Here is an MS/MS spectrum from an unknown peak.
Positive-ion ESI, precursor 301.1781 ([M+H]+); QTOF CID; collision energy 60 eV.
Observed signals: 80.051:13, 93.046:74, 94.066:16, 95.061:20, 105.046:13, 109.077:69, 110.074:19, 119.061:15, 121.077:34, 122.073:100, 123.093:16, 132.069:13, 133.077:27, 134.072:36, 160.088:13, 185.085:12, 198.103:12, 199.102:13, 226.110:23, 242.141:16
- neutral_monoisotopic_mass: 300.1699
- Which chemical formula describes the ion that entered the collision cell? C15H21N6O+
- Which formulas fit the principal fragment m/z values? 134.072 C7H8N3+; 122.073 C6H8N3+; 121.077 C7H9N2+; 109.077 C6H9N2+; 93.046 C5H5N2+
- Write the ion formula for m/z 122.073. C6H8N3+
- Single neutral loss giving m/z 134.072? C8H13N3O
- Based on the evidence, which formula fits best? C15H20N6O
- Functional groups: amide; aniline nitrogen; pyrrolidine; pyrazole; pyrimidine
- Canonical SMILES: Cc1cnc(N2CC(C(N)=O)C(c3cnn(C)c3C)C2)nc1
